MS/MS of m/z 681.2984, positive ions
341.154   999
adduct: [2M+H]+
neutral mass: 340.1457
formula: C16H24N2O4S
rdbe: 6
instrument: Bruker timsTOF Pro 2
collision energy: 20 eV
ccs: 261.7
